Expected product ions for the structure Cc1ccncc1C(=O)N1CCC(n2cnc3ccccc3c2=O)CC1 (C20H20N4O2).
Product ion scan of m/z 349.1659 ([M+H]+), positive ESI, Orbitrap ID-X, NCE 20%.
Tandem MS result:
DOMINANT (30-100%) at m/z 349.1659 [C20H21N4O2+], 203.1179 [C12H15N2O+], 120.0443 [C7H6NO+].
INTERMEDIATE (5-30%) at m/z 266.0926, 147.0552 [C8H7N2O+].
MINOR (0-5%) at m/z 201.1022 [C12H13N2O+].
